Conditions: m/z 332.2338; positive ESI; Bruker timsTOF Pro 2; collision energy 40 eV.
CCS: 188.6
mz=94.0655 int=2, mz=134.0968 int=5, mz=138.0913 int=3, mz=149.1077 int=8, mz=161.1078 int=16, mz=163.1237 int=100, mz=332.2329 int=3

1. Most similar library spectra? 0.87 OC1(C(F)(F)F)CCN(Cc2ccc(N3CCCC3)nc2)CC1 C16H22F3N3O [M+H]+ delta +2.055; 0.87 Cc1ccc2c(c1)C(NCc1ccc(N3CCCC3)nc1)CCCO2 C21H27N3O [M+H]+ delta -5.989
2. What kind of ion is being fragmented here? [M+H]+
3. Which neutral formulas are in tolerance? C19H29N3O2 (+1.6 ppm), C14H30ClN7 (+4.2 ppm), C17H28F3N3 (+9.0 ppm); 13 CHNOPSFCl formulas within 10 ppm
4. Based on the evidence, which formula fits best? C19H29N3O2
5. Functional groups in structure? methoxy; tertiary amine; pyridine; morpholine; pyrrolidine
6. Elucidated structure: COC1CCC2OCCN(Cc3ccc(N4CCCC4)nc3)C2C1
